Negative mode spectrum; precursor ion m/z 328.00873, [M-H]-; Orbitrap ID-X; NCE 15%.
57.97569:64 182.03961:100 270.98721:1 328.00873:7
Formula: C13H13Cl2N3OS
Smiles: CNC(=O)C1=C(C)NC(=S)NC1c1ccc(Cl)cc1Cl
